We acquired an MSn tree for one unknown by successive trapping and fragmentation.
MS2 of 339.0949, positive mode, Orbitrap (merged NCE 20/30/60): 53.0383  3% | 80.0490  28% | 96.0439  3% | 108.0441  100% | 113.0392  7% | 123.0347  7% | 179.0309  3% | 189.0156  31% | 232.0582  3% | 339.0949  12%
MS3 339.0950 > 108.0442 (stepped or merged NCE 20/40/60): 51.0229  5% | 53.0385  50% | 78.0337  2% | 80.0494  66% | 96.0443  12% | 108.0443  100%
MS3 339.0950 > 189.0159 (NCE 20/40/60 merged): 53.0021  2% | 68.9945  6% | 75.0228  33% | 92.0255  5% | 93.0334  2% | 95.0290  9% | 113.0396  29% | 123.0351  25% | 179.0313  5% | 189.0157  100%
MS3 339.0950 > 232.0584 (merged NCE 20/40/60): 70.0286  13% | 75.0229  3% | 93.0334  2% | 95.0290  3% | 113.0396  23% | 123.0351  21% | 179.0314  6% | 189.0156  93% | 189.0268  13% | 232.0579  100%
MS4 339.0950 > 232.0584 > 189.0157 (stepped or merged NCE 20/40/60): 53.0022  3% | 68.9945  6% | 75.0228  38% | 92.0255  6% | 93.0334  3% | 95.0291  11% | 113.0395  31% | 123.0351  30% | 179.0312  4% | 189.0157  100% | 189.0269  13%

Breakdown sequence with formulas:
C16H14F3N2O3+ -(C10H8F3NO2)-> C6H6NO+
C16H14F3N2O3+ -(C8H10N2O)-> C8H4F3O2+
C16H14F3N2O3+ -(C6H5NO)-> C10H9F3NO2+ -(C2H5N)-> C8H4F3O2+
Which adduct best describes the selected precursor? [M+H]+
Chemical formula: C16H13F3N2O3
Molecular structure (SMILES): c12ncccc1CN(C(=O)c1ccc(OC(F)(F)F)cc1)CCO2
